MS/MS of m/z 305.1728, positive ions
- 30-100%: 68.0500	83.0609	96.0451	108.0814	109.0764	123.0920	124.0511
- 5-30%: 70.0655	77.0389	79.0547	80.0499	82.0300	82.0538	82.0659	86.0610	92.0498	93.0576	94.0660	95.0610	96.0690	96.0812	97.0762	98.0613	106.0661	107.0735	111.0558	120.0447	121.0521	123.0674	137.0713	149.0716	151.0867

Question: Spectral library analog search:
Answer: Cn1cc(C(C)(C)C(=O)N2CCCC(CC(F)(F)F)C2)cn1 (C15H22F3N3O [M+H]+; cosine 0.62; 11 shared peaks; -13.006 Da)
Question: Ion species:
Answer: [M+H]+
Question: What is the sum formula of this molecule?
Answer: C14H20N6O2
Question: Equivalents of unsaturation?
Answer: 8
Question: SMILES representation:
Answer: C(NC(=O)c1nnn(C)c1C)(c1nc(C2CC2)no1)C(C)C
Question: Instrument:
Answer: Bruker timsTOF Pro 2
Question: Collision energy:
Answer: 60 eV
Question: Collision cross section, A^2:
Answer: 173.4
